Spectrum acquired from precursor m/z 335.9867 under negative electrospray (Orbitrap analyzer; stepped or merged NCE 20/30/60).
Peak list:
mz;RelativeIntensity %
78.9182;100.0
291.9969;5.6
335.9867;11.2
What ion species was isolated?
[M-H]-
Based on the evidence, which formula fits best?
C14H12BrNO4
What's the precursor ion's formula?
C14H11BrNO4-
SMILES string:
O=C(CCc1ccco1)Nc1cc(Br)cc(C(=O)O)c1
